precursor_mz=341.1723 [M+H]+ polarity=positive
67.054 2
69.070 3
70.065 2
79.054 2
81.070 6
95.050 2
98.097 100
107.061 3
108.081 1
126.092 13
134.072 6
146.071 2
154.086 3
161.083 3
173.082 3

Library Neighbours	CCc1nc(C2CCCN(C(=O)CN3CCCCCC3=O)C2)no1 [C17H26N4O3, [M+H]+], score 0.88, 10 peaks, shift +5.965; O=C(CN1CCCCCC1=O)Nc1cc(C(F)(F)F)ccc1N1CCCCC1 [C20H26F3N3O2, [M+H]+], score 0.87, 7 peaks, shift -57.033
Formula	C17H20N6O2
Fragments	134.072 C7H8N3+; 126.092 C7H12NO+; 98.097 C6H12N+
Smiles	Cc1cc(C)n2ncc(-c3noc(CN4CCCCCC4=O)n3)c2n1
Instrument	Bruker timsTOF Pro 2
Collision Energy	60 eV
Ccs	177.0
